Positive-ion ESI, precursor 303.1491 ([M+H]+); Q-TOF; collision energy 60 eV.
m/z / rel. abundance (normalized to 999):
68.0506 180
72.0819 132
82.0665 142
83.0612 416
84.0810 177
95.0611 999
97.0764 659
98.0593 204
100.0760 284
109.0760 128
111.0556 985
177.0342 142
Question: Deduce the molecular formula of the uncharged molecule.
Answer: C12H22N4O3S
Question: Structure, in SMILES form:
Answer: Cc1cnn(C)c1S(=O)(=O)N1CCOC(CN(C)C)C1
